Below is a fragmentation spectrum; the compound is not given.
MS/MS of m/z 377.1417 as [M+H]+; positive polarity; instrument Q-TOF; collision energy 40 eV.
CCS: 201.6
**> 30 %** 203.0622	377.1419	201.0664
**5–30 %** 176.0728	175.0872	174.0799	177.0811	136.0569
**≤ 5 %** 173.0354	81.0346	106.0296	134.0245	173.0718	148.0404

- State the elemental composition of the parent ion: C21H18FN4O2+
- formula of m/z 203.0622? C11H8FN2O+
- Chemical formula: C21H17FN4O2
- Can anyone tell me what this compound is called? N-(2-cyclopropyl-1,3-benzoxazol-6-yl)-1-(2-fluorophenyl)-5-methyl-1H-pyrazole-4-carboxamide
- SMILES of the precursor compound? Cc1c(C(=O)Nc2ccc3nc(C4CC4)oc3c2)cnn1-c1ccccc1F
